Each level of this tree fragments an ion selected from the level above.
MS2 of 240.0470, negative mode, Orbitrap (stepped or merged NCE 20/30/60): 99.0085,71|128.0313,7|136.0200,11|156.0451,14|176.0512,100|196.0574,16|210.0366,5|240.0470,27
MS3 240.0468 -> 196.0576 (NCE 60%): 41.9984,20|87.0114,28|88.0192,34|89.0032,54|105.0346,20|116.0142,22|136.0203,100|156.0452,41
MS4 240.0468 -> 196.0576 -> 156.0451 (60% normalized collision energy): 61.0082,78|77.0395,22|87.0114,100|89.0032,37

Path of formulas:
C11H8F2NO3- -(CO2)-> C10H8F2NO- -(F2H2)-> C10H6NO-
{"adduct": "[M-H]-", "formula": "C11H9F2NO3", "smiles": "O=C(O)C1CC(=O)N(c2ccc(F)cc2F)C1", "name": "1-(2,4-difluorophenyl)-5-oxopyrrolidine-3-carboxylic acid"}
